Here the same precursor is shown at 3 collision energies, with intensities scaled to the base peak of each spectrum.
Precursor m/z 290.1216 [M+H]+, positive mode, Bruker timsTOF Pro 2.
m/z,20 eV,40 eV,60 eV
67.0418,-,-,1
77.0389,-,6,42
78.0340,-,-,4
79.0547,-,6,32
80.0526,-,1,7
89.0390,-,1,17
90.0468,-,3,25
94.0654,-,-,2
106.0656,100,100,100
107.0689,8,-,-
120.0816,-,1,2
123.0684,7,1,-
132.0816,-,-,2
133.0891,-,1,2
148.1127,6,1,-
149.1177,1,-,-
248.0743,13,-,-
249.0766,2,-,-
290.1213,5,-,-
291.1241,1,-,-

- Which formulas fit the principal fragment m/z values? 248.0743 C13H14NO2S+, 106.0656 C7H8N+, 90.0468 C7H6+, 89.0390 C7H5+, 79.0547 C6H7+, 77.0389 C6H5+
- Neutral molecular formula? C16H19NO2S
- Output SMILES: CC(C)Nc1cccc(CS(=O)(=O)c2ccccc2)c1
